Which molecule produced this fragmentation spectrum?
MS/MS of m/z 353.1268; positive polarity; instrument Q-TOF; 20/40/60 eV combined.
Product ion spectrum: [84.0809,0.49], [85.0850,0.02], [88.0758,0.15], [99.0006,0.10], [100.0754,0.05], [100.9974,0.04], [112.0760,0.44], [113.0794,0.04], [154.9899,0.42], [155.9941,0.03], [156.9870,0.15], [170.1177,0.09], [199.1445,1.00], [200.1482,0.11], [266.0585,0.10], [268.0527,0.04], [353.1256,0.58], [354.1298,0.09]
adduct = [M+H]+
formula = C17H21ClN2O4
smiles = O=C(c1c(O)cccc1Cl)N1CCCC(C(=O)N2CCOCC2)C1
